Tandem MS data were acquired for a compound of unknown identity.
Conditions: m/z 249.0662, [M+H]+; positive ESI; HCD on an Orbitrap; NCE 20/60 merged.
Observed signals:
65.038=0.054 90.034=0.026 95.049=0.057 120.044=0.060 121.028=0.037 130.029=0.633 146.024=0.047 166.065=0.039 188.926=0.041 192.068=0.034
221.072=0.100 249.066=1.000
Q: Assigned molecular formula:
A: C15H8N2O2
Q: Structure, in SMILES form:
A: O=C1c2ccccc2-n2c1nc1ccccc1c2=O
Q: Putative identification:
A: Tryptanthrin
